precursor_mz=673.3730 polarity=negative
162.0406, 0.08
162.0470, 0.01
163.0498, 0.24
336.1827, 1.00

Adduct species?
[2M-H]-
Exact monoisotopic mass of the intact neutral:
337.1903
Which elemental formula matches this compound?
C19H23N5O
Precursor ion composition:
C38H45N10O2-
Ring/double-bond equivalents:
11
Give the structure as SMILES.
c1(NCC2(c3ccc(C)cc3C)CCCC2)nc2[nH]ncc2c(=O)[nH]1
Which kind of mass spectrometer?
Bruker timsTOF Pro 2
CE:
60 eV
CCS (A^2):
251.8
